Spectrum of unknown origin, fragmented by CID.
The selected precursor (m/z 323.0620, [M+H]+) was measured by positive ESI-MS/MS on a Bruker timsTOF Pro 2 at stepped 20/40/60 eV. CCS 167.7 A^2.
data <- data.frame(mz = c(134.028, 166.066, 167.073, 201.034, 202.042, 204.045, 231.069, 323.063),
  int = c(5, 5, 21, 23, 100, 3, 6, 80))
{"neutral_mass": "322.0543", "precursor_ion": "C15H16ClN2O2S+", "fragments": "231.069 C13H12ClN2+; 202.042 C12H9ClN+; 167.073 C12H9N+; 166.066 C12H8N+; 134.028 C4H8NO2S+", "formula": "C15H15ClN2O2S", "rdbe": "9", "groups": "sulfonamide; benzene ring; pyridine; aryl chloride", "smiles": "O=S1(=O)CCCN1Cc1cccc(-c2cc(Cl)ccn2)c1"}
